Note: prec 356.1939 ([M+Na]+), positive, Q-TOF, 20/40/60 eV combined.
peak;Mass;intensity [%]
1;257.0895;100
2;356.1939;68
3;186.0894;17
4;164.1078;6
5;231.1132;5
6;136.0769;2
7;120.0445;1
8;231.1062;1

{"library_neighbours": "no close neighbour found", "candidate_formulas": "C16H29F2N3S (-1.0 ppm), C18H27N3O3 (-1.7 ppm), C11H24FN9O2 (+2.9 ppm), C11H27N9OS (-3.7 ppm), C14H31N5S2 (+7.8 ppm); 17 CHNOPSFCl formulas within 10 ppm", "formula": "C18H27N3O3", "fragments": "257.0895 C12H14N2NaO3+; 186.0894 C10H13NNaO+; 164.1078 C10H14NO+", "groups": "amide; imide; aniline nitrogen; urea; benzene ring", "smiles": "C(=O)(NC(=O)NC1CCCCC1)C(C)Nc1ccccc1OCC"}
